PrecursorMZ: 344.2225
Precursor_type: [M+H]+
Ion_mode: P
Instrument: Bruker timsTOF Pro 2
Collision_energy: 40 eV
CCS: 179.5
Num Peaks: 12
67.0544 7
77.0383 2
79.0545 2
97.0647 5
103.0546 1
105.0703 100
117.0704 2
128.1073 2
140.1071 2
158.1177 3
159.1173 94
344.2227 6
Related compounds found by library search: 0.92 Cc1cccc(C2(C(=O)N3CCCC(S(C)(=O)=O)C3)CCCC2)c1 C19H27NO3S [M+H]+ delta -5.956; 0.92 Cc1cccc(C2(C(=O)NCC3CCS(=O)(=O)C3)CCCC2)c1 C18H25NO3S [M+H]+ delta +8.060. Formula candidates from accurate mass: C13H31ClFN5O2 (+0.6 ppm), C21H29NO3 (+1.4 ppm), C15H30N5O2P (+4.4 ppm), C14H26FN7O2 (+5.9 ppm), C18H33NO3S (-8.4 ppm); 21 CHNOPSFCl formulas within 10 ppm. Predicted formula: C21H29NO3. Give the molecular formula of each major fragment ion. 159.1173 C12H15+, 105.0703 C8H9+, 97.0647 C6H9O+, 67.0544 C5H7+. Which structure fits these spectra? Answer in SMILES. Cc1ccccc1C1(C(=O)N2CCOC3(CCOCC3)C2)CCCC1.
